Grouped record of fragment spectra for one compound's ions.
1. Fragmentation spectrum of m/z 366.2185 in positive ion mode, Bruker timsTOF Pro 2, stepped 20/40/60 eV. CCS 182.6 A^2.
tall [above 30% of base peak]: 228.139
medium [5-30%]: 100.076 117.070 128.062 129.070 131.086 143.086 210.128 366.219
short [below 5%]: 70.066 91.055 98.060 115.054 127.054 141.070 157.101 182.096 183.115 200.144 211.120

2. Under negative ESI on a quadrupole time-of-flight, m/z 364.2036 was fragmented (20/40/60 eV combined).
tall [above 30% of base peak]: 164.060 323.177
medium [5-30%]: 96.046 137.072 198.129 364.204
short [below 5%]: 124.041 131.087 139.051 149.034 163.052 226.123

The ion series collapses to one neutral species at 365.2112 from 366.2185 as [M+H]+; 365.2109 from 364.2036 as [M-H]-.
1. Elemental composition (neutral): C22H27N3O2
2. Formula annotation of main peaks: from the [M+H]+ precursor, 228.139 C15H18NO+, 143.086 C11H11+, 131.086 C10H11+, 129.070 C10H9+, 117.070 C9H9+
3. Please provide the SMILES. Cc1noc(C2CC2)c1NC(=O)N1CCCC1C1CCCc2ccccc21
